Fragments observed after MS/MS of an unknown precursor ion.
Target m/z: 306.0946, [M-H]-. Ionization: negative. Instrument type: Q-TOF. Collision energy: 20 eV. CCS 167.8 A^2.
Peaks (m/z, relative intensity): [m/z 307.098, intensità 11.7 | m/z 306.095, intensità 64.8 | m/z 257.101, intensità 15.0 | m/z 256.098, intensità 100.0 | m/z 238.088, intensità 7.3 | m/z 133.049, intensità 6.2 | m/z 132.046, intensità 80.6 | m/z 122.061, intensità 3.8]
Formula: C16H15F2NO3
Smiles: Cc1cccc(OC(F)F)c1NC(=O)C1CC1c1ccco1
